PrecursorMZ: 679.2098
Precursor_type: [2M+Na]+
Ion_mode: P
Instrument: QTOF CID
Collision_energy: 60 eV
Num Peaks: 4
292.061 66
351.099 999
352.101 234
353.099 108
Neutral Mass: 328.1093
Formula: C14H20N2O5S
Precursor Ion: C28H40N4NaO10S2+
Rdbe: 6
